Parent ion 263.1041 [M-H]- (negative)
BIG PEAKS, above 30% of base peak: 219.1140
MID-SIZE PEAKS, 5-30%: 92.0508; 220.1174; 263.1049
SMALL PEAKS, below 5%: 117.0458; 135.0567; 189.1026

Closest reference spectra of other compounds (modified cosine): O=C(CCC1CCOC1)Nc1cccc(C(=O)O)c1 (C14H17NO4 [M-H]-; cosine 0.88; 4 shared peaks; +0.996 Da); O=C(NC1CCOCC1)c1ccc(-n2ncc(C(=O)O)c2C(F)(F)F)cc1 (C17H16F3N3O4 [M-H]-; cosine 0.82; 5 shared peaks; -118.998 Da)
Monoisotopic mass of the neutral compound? 264.1110
Which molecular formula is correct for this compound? C13H16N2O4
What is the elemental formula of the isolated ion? C13H15N2O4-
Major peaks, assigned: 219.1140 C12H15N2O2-, 117.0458 C7H5N2-, 92.0508 C6H6N-
Can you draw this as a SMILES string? Cc1nc(C(=O)NC2(C)CCOC2)ccc1C(=O)O
Instrument: Bruker timsTOF Pro 2
Which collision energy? 20/40/60 eV combined
Collision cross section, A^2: 170.1
